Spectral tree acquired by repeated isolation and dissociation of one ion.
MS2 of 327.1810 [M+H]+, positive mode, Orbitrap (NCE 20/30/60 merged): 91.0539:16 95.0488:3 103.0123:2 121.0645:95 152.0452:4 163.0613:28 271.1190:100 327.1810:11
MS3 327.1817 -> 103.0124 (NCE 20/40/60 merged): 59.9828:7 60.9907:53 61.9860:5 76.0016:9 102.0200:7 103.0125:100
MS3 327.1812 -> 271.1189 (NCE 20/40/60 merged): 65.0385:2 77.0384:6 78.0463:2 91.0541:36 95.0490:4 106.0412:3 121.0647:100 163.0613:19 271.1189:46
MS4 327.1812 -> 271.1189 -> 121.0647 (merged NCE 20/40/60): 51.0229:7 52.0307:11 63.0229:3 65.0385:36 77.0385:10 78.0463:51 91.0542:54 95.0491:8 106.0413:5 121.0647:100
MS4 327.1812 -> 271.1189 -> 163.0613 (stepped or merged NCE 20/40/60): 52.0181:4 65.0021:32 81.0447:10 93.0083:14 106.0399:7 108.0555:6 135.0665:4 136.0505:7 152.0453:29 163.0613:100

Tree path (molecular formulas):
C18H23N4O2+ -(C4H8)-> C14H15N4O2+ -(C6H6N4O)-> C8H9O+
C18H23N4O2+ -(C4H8)-> C14H15N4O2+ -(C7H8O)-> C7H7N4O+
FORMULA: C18H22N4O2
SMILES: COc1cccc(Cn2nc(C)c3cnn(C(C)(C)C)c3c2=O)c1
